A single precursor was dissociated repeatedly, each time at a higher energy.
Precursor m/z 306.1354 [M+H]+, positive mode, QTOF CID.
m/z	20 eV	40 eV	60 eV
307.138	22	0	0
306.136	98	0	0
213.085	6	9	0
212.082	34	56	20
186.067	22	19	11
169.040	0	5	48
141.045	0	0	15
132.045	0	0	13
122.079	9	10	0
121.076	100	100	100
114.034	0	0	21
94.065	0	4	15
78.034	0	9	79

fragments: 212.082 C12H10N3O+, 186.067 C10H8N3O+, 169.040 C10H5N2O+, 141.045 C9H5N2+, 121.076 C7H9N2+, 78.034 C5H4N+
formula: C17H15N5O
smiles: c1cccc2c1oc1c(NCCNc3ccccn3)ncnc12
